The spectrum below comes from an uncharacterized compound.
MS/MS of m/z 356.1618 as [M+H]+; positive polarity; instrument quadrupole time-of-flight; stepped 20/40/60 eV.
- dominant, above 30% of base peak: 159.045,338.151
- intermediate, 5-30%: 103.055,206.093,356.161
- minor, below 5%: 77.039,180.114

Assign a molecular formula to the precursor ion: C19H22N3O4+. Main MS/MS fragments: 338.151 C19H20N3O3+, 206.093 C10H12N3O2+, 180.114 C9H14N3O+, 159.045 C10H7O2+, 103.055 C8H7+, 77.039 C6H5+. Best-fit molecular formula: C19H21N3O4. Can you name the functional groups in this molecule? amide; alcohol; benzene ring; piperidine; furan. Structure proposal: n1c(C)noc1CC1(O)CCCN(C(=O)c2cc3cccc(C)c3o2)C1.
